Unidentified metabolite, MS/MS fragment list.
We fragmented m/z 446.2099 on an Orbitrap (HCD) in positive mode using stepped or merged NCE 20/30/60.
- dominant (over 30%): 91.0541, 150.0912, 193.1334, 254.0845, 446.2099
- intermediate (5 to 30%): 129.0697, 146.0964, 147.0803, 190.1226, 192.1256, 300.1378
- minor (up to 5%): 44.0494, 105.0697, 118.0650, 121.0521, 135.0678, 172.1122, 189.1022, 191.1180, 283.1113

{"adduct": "[M+H]+", "formula": "C23H31N3O4S", "smiles": "COc1ccccc1N1CCN(S(=O)(=O)CCNC(=O)CCCc2ccccc2)CC1"}
